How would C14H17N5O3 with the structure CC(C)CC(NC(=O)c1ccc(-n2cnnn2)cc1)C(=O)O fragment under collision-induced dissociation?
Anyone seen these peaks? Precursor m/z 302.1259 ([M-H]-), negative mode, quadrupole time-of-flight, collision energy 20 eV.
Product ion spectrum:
++, 5-30%: 130.087, 145.051, 160.052, 172.051, 186.067, 203.120, 212.118, 228.114, 229.121. +++, >30%: 117.046, 230.131, 258.137, 302.127.
CCS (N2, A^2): 178.6
